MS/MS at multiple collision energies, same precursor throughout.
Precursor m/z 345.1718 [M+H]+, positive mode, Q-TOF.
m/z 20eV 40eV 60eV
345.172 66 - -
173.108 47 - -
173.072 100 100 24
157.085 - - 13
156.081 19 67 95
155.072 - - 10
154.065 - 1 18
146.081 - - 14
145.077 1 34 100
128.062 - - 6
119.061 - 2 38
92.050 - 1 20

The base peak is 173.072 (C10H9N2O+) when the collision energy is low and 145.077 (C9H9N2+) when it is high.
Fragments: 173.108 C11H13N2+, 173.072 C10H9N2O+, 156.081 C11H10N+, 155.072 C11H9N+, 154.065 C11H8N+, 145.077 C9H9N2+, 119.061 C7H7N2+
Formula: C21H20N4O
Name: 2-{8-methylimidazo[1,2-a]pyridin-2-yl}-N-[2-(quinolin-8-yl)ethyl]acetamide
Smiles: c1ccn2cc(CC(=O)NCCc3cccc4cccnc34)nc2c1C
